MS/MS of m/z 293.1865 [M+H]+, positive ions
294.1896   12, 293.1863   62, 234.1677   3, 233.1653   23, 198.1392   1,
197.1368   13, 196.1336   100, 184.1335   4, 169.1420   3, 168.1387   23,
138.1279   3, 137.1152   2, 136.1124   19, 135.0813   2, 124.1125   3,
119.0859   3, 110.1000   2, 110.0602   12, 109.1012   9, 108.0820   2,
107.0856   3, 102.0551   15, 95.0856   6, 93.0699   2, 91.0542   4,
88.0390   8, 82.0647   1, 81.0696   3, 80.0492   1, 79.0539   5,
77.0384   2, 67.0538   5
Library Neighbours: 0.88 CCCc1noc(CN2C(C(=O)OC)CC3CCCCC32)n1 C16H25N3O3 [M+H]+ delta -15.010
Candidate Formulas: C16H24N2O3 (+1.8 ppm), C9H21FN8O2 (+7.1 ppm), C16H27ClF2 (+7.8 ppm); 13 CHNOPSFCl formulas within 10 ppm
Formula: C16H24N2O3
Smiles: O(C)C(=O)C1CC2CCCCC2N1Cc1ncc(CC)o1
Instrument: Bruker timsTOF Pro 2
Collision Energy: 20/40/60 eV combined
Ccs: 167.6
